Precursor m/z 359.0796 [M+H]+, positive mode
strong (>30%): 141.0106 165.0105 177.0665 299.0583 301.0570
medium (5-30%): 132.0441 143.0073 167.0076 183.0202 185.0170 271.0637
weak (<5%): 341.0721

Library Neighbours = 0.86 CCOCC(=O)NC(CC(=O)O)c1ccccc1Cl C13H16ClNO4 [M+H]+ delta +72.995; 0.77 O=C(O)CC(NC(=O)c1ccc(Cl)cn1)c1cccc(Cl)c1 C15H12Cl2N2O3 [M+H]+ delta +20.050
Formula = C18H15ClN2O4
Fragments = 299.0583 C16H12ClN2O2+, 183.0202 C9H8ClO2+, 177.0665 C9H9N2O2+, 165.0105 C9H6ClO+, 132.0441 C8H6NO+
Neutral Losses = C2H4O2 (acetic acid) to 299.0583
Smiles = N#Cc1ccc(OCC(=O)NC(CC(=O)O)c2ccccc2Cl)cc1
Instrument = Bruker timsTOF Pro 2
Collision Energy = 20 eV
Ccs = 182.6
